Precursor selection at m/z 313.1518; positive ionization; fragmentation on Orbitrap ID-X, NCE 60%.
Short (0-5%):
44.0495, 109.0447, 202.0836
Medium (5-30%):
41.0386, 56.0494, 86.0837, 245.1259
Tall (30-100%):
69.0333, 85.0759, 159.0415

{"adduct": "[M+H]+", "candidate_formulas": "C15H30Cl2S (0.0 ppm), C16H19F3N2O (-1.4 ppm), C13H29ClN2S2 (-4.9 ppm); 17 CHNOPSFCl formulas within 5 ppm", "formula": "C16H19F3N2O", "smiles": "O=C(C1CC1)N1CCN(Cc2ccc(C(F)(F)F)cc2)CC1"}
